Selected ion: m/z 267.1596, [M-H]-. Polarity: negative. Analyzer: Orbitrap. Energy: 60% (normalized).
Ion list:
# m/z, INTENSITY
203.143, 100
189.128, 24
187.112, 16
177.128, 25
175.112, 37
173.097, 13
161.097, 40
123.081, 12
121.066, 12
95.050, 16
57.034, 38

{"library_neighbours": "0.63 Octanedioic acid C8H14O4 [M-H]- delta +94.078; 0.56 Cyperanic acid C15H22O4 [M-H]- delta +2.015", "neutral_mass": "268.1675", "formula": "C15H24O4", "np_class": "Terpenoids > Sesquiterpenoids", "smiles": "OC(=O)C(=C)C1CCC2(C)CCC(O)C(C)(O)C2C1", "name": "3alpha-hydroxyilicic acid", "reported_from": "Dittrichia viscosa, Dittrichia graveolens"}
